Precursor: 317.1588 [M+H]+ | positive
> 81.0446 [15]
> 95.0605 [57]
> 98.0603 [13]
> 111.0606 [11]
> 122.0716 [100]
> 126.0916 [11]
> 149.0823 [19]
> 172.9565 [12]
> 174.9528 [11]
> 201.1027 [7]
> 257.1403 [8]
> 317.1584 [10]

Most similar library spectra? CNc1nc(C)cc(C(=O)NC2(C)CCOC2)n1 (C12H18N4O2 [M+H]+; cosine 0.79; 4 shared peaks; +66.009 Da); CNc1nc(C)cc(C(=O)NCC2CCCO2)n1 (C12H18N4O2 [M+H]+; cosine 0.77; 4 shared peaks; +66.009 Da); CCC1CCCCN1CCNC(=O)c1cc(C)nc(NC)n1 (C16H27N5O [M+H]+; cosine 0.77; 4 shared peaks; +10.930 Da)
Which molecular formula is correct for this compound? C14H19F3N4O
Note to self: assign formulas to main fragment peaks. 149.0823 C7H9N4+, 122.0716 C6H8N3+, 111.0606 C7H8F+, 98.0603 C5H8NO+, 95.0605 C5H7N2+
Compound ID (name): 4-[2,2-dimethyl-3-(trifluoromethyl)pyrrolidine-1-carbonyl]-N,6-dimethylpyrimidin-2-amine
Which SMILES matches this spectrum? CNc1nc(C)cc(C(=O)N2CCC(C(F)(F)F)C2(C)C)n1
Instrument: Bruker timsTOF Pro 2
Collision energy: 40 eV
CCS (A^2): 176.4
